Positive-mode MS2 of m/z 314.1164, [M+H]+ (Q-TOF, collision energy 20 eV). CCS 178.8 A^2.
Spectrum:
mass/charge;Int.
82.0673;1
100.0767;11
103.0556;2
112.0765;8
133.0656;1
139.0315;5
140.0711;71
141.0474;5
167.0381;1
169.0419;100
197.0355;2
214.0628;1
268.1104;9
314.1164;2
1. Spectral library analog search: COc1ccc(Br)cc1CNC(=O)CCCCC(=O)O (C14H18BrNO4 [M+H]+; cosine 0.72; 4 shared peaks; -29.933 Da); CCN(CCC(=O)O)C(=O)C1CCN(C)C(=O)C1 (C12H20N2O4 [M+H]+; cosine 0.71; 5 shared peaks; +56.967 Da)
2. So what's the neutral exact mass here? 313.1081
3. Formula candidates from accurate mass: C14H12FN7O (+1.2 ppm), C15H20ClNO4 (+3.3 ppm), C12H17FN5O2P (-4.0 ppm); 47 CHNOPSFCl formulas within 10 ppm
4. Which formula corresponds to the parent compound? C15H20ClNO4
5. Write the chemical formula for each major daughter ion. 268.1104 C14H19ClNO2+, 169.0419 C9H10ClO+, 141.0474 C8H10Cl+, 140.0711 C7H10NO2+, 139.0315 C8H8Cl+, 112.0765 C6H10NO+, 100.0767 C5H10NO+
6. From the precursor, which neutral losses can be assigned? CH2O2 (formic acid (or H2O + CO)) to 268.1104
7. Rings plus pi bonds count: 6
8. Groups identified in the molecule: carboxylic acid; amide; benzene ring; aryl chloride
9. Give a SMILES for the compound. Cc1cc(OCC(=O)NC(C)CCC(=O)O)cc(C)c1Cl
10. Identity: 4-[2-(4-chloro-3,5-dimethylphenoxy)acetamido]pentanoic acid
